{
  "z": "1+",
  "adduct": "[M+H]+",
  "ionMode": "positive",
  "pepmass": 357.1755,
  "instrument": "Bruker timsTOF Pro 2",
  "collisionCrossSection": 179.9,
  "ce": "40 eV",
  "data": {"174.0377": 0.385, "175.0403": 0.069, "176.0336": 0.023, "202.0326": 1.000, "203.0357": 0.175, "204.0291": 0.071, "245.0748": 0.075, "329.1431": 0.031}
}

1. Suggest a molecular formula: C19H24N4OS
2. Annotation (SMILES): C1CN(C2CCNC2)CCN1C(=O)c1cccc(-c2csc(C)n2)c1
